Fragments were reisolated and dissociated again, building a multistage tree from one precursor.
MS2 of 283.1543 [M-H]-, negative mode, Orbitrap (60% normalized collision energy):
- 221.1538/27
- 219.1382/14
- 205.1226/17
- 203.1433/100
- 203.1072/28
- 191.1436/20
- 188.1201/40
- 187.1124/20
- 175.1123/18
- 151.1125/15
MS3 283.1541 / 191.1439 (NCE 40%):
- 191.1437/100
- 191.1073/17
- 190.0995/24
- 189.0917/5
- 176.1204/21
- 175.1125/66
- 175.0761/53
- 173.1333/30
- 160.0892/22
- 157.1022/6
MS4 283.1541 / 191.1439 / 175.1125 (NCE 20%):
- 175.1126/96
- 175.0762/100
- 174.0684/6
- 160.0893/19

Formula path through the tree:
C15H23O5-, minus C2H4O4 gives C13H19O-, minus CH4 gives C12H15O-
Formula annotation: C15H24O5. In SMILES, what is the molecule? C12C(O)C=C(CO)C(O)(C(=O)O)C1(C)CCCC2(C)C.
